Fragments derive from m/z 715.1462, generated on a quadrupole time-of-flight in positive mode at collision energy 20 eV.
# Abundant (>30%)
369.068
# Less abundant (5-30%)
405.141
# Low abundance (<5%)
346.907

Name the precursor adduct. [2M+Na]+
Provide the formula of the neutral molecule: C17H15FN2O3S
What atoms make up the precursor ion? C34H30F2N4NaO6S2+
Identify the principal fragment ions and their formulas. 369.068 C17H15FN2NaO3S+
